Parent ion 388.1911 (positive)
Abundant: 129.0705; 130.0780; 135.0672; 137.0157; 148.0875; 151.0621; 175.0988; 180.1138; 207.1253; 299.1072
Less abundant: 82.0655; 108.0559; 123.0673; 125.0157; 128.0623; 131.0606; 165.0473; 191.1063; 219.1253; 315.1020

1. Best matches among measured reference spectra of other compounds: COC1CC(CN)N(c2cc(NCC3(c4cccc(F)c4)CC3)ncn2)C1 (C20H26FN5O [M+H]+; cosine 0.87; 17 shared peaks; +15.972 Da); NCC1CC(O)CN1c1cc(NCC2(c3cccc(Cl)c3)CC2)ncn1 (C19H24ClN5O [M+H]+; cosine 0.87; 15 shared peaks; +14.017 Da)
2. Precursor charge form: [M+H]+
3. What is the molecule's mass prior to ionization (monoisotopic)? 387.1826
4. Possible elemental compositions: C15H23F2N7O3 (+2.0 ppm), C13H28F2N5O4P (-2.3 ppm), C20H26ClN5O (+3.2 ppm), C15H28F3N3O3S (+9.0 ppm), C13H25N9O3S (+9.6 ppm); 74 CHNOPSFCl formulas within 10 ppm
5. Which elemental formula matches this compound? C20H26ClN5O
6. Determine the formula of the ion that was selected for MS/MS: C20H27ClN5O+
7. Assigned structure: COC1CC(CN)N(c2cc(NCC3(c4cccc(Cl)c4)CC3)ncn2)C1
8. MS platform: Bruker timsTOF Pro 2
9. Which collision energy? 60 eV
10. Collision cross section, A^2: 187.8
